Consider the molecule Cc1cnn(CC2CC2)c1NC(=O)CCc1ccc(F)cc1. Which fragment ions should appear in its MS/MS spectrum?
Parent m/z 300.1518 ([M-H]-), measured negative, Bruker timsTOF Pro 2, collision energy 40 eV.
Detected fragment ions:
m/z|relative abundance
300.1538|0.28
150.1040|0.35
149.0417|0.09
123.0924|0.02
122.0365|0.18
121.0460|0.24
108.0569|0.06
96.0577|1.00
95.0494|0.13
95.0302|0.05
81.0468|0.02
79.0317|0.06
Collision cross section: 173.7
